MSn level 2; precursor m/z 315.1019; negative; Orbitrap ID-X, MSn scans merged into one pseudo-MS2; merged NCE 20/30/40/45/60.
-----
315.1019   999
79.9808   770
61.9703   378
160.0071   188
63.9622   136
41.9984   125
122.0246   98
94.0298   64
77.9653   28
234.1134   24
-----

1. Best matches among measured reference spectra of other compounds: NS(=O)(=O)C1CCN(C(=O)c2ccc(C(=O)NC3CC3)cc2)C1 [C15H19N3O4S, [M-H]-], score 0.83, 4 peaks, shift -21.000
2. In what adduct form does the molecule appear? [M-H]-
3. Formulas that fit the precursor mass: C13H20N2O5S (-0.4 ppm), C9H16F4N6S (-0.5 ppm), C14H13FN6O2 (+2.5 ppm), C10H18F2N2O7 (+3.1 ppm); 28 CHNOPSFCl formulas within 5 ppm
4. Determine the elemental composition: C13H20N2O5S
5. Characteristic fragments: 41.9984 = cyanate
6. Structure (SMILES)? CCC1(NC(=O)c2cc(S(N)(=O)=O)c(C)o2)CCOCC1
